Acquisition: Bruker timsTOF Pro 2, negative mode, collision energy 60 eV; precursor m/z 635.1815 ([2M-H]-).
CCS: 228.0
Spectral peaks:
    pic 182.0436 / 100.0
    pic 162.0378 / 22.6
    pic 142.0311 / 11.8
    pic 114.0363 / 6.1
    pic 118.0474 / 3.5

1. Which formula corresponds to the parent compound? C12H13F3N4O3
2. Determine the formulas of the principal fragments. 182.0436 C6H7F3NO2-; 142.0311 C6H5FNO2-; 118.0474 C5H6F2N-
3. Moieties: carboxylic acid, urea, pyrrolidine, pyrimidine, trifluoromethyl
4. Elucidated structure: Cc1nccc(NC(=O)N2CC(C(=O)O)C(C(F)(F)F)C2)n1
